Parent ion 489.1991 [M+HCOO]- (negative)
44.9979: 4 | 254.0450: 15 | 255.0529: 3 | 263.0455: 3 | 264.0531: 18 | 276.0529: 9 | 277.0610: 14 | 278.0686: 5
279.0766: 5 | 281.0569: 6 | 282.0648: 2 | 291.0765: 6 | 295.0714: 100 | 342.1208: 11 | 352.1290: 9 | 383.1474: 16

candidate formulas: C22H28N4O6 (0.0 ppm), C12H26F2N10O6 (+0.9 ppm), C12H29ClF4N8O3 (+4.9 ppm); 75 CHNOPSFCl formulas within 5 ppm
formula: C22H28N4O6
fragments: 352.1290 C19H18N3O4-, 295.0714 C16H11N2O4-, 281.0569 C15H9N2O4-, 277.0610 C16H9N2O3-, 254.0450 C14H8NO4-
rdbe: 11
class: Anthraquinones
name: mitoxantrone
smiles: O=C1c2c(O)ccc(O)c2C(=O)c2c(NCCNCCO)ccc(NCCNCCO)c21
instrument: Orbitrap ID-X
collision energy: NCE 60
